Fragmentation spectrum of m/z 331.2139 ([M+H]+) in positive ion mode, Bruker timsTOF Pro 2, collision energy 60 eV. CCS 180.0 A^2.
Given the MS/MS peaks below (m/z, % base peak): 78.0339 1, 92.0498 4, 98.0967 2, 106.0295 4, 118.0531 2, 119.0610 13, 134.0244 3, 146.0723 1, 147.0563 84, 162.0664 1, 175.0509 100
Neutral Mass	330.2056
Fragments	175.0509 C9H7N2O2+; 147.0563 C8H7N2O+; 119.0610 C7H7N2+
Formula	C18H26N4O2
Groups	amide; tertiary amine; piperidine; furan; pyrazole
Smiles	CC(CNC(=O)c1cn(C)nc1-c1ccoc1)CN1CCCCC1
